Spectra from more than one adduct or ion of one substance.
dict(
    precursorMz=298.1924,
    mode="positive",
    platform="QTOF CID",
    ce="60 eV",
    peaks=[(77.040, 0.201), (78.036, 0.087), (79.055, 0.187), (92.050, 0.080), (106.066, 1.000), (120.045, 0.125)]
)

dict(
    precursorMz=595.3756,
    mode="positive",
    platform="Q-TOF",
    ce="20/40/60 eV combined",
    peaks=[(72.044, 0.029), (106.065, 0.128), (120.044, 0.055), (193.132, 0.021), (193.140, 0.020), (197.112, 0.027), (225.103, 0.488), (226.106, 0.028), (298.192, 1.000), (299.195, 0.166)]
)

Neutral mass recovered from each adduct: 297.1851 from 298.1924 as [M+H]+, 297.1842 from 595.3756 as [2M+H]+.
1. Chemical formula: C18H23N3O
2. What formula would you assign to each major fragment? from the [M+H]+ precursor, 120.045 C7H6NO+, 106.066 C7H8N+, 92.050 C6H6N+, 79.055 C6H7+, 77.040 C6H5+
3. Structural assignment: CCN(CC)C(=O)c1ccc(NCc2cccnc2C)cc1
